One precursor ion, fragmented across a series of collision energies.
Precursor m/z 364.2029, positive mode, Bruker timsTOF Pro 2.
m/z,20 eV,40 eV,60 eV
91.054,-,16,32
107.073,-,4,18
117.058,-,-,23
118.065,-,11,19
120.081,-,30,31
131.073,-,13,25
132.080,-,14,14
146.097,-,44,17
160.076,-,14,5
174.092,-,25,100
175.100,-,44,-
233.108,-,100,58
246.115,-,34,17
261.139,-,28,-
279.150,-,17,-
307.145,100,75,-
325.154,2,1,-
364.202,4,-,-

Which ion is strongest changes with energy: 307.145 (C19H19N2O2+) at the low end, 174.092 (C11H12NO+) at the high end.
1. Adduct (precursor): [M+H]+
2. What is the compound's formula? C22H25N3O2
3. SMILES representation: Cc1ccc(N2CCC(Nc3cc(C(=O)NC4CC4)ccc3C)C2=O)cc1
